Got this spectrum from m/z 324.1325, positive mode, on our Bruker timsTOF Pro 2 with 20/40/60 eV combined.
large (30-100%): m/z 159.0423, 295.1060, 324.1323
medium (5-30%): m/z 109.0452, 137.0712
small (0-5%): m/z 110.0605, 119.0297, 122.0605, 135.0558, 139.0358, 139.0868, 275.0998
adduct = [M+H]+
formula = C16H16F3N3O
smiles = O=c1c2c(ncn1Cc1cccc(C(F)(F)F)c1)CCNCC2
